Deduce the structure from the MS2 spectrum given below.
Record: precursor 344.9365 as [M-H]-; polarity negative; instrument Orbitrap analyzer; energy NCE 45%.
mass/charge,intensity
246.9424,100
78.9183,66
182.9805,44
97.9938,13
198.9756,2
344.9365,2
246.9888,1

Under [M-H]-, neutral M equals 344.9365 + 1.0073 = 345.9438 Da.
Elemental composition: C11H11BrN2O2S2, -2.2 ppm, RDBE 7.
Assigned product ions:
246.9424 C8H8BrO2S-, loss of C3H2N2S
97.9938 C3H2N2S-, loss of C8H8BrO2S
78.9183 Br-, loss of C11H10N2O2S2; bromide
Fragment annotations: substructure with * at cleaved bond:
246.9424 *S(=O)(=O)c1cc(C)c(Br)cc1C
97.9938 *Nc1nccs1
Formula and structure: C11H11BrN2O2S2; s1ccnc1NS(=O)(=O)c1cc(C)c(Br)cc1C
